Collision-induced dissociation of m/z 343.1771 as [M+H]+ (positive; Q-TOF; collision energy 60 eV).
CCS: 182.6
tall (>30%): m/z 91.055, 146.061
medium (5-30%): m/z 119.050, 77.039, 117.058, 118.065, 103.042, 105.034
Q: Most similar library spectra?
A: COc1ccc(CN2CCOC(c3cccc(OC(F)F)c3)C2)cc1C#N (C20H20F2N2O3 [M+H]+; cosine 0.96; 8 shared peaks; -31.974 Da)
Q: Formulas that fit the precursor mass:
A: C12H28Cl2N6O (-1.0 ppm), C18H22N4O3 (+1.8 ppm), C15H26N4O3S (-8.0 ppm); 48 CHNOPSFCl formulas within 10 ppm
Q: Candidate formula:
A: C18H22N4O3
Q: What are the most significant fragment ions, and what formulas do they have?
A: 146.061 C9H8NO+; 119.050 C8H7O+; 117.058 C8H7N+; 91.055 C7H7+; 77.039 C6H5+
Q: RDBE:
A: 10
Q: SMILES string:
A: CCn1cc(OC2COCC2NCc2ccc(OC)c(C#N)c2)cn1
